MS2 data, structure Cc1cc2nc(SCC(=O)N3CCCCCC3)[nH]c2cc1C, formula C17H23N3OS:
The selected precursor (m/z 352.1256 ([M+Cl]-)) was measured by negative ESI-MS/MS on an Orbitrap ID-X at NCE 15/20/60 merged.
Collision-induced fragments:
<masses>145.0771 176.0405 189.0482 217.0432 316.1487</masses>
<heights>23 288 490 250 999</heights>
<assignment>"C9H9N2-" "" "" "" "C17H22N3OS-"</assignment>
